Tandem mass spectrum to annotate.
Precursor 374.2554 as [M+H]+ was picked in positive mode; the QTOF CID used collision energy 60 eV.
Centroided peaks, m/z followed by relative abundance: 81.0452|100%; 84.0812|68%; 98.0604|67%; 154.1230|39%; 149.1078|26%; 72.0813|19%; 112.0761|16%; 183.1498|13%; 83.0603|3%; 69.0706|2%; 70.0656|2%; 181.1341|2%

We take [M+H]+, so the intact neutral weighs 374.2554 - 1.0073 = 373.2481 Da.
Formula: C20H31N5O2, +0.9 ppm, RDBE 8 (one of 20 candidates at 10 ppm).
Top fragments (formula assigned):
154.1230 C9H16NO+, loss of C11H16N4O
149.1078 C9H13N2+, loss of C11H19N3O2
112.0761 C6H10NO+, loss of C14H22N4O
98.0604 C5H8NO+, loss of C15H24N4O
84.0812 C5H10N+, loss of C15H22N4O2; tetrahydropyridinium (piperidine type)
81.0452 C4H5N2+, loss of C16H27N3O2
72.0813 C4H10N+, loss of C16H22N4O2
Fragments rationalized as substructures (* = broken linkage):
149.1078 *Cc1ccn(C2CCCC2)n1
98.0604 *C(=O)N1CCCC1
84.0812 *C1CCCN(*)C1
81.0452 *Cc1ccn(*)n1
The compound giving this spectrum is N-[(1-cyclopentyl-1H-pyrazol-3-yl)methyl]-3-(pyrrolidine-1-carbonyl)piperidine-1-carboxamide, C20H31N5O2, SMILES O=C(NCc1ccn(C2CCCC2)n1)N1CCCC(C(=O)N2CCCC2)C1.
Stereoisomers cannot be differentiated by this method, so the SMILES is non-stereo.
